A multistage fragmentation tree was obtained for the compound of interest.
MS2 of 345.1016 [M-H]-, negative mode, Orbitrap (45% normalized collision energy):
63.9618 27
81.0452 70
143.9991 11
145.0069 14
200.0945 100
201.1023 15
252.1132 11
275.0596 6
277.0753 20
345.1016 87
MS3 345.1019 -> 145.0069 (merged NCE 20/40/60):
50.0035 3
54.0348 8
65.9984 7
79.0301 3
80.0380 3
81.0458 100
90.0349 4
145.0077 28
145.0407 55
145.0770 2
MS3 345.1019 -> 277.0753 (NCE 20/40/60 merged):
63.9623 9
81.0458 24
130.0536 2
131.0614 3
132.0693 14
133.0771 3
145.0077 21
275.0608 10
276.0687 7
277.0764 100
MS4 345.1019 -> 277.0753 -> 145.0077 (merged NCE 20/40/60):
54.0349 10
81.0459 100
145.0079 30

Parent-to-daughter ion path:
C16H17N4O3S- -(C12H12N2O)-> C4H5N2O2S-
C16H17N4O3S- -(C4H4O)-> C12H13N4O2S- -(C8H8N2)-> C4H5N2O2S-
Q: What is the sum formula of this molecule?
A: C16H18N4O3S
Q: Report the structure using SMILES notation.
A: Cn1cc(S(=O)(=O)Nc2ccc3c(c2)N(C(=O)C2CC2)CC3)cn1
